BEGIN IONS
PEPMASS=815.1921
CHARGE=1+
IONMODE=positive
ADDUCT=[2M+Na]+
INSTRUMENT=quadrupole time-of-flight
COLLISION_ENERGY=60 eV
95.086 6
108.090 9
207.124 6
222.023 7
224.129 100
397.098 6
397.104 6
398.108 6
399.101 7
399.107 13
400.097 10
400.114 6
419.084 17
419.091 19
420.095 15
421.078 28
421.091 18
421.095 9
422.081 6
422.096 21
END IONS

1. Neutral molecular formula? C19H22Cl2N2O3
2. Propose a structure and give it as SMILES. O=C(C1CC(=O)N(c2cc(Cl)cc(Cl)c2)C1)N1CC(C2CCOCC2)C1
